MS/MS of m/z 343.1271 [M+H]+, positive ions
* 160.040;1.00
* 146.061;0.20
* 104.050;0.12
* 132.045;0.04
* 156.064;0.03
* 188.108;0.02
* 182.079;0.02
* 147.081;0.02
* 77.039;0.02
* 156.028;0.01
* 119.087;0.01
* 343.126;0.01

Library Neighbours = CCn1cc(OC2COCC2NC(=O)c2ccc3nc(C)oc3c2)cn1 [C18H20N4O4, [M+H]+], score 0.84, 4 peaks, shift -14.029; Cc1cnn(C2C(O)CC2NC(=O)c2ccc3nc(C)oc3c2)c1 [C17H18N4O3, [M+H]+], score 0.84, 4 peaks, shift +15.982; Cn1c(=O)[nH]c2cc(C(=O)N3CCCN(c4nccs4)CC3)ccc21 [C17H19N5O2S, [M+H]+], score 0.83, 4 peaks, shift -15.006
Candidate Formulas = C16H17F3N2O3 (+2.0 ppm), C9H20F2N8S2 (-6.5 ppm), C22H15FN2O (+8.7 ppm); 78 CHNOPSFCl formulas within 10 ppm
Formula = C16H17F3N2O3
Precursor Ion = C16H18F3N2O3+
Fragments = 160.040 C9H6NO2+
Groups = amide, benzene ring, morpholine, trifluoromethyl
Smiles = Cc1nc2ccc(C(=O)N3CC(C(F)(F)F)OC(C)(C)C3)cc2o1
Name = 6-[2,2-dimethyl-6-(trifluoromethyl)morpholine-4-carbonyl]-2-methyl-1,3-benzoxazole
Instrument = Bruker timsTOF Pro 2
Collision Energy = 40 eV
Ccs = 176.6
